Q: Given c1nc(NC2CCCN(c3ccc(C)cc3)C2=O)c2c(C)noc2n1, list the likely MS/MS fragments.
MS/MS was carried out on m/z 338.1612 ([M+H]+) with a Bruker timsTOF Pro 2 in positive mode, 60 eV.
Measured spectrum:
strong (>30%): 91.0549 [C7H7+] / 118.0659 [C8H8N+] / 160.1132 [C11H14N+]
medium (5-30%): 107.0249 / 117.0581 [C8H7N+] / 120.0818 [C8H10N+] / 130.0665 [C9H8N+] / 143.0744 [C10H9N+] / 144.0811 [C10H10N+] / 145.0890 [C10H11N+] / 158.0974 [C11H12N+] / 187.0620 [C9H7N4O+]
CCS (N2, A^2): 184.8
